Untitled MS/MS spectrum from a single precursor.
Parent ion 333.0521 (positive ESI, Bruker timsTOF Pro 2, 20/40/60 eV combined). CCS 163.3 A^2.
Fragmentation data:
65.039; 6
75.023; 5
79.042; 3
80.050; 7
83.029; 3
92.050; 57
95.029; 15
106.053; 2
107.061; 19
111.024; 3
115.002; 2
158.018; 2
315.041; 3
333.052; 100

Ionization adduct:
[M+H]+
Composition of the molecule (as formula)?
C13H11F3N2O3S
Canonical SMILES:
O=S(=O)(NCc1ccccn1)c1ccccc1OC(F)(F)F
